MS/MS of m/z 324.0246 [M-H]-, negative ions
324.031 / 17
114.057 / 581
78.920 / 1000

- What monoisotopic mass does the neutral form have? 325.0314
- Top-ranked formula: C14H16BrNO3
- Annotated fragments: 114.057 C5H8NO2-; 78.920 Br-
- Structurally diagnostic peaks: 78.920 = bromide
- Which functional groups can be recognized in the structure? carboxylic acid, amide, benzene ring, pyrrolidine, aryl bromide
- Suggested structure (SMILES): O=C(O)C1CCN(C(=O)CCc2ccccc2Br)C1
- MS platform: Bruker timsTOF Pro 2
- CE: 40 eV
- Collision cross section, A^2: 167.5
